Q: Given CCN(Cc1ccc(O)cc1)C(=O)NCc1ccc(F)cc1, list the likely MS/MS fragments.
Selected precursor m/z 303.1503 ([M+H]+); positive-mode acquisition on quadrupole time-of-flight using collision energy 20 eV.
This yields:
107.049=1.00 [C7H7O+]
109.045=0.15 [C7H6F+]
126.071=0.02 [C7H9FN+]
197.109=0.97 [C10H14FN2O+]
209.110=0.07 [C11H14FN2O+]
303.150=0.27 [C17H20FN2O2+]
CCS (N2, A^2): 170.6
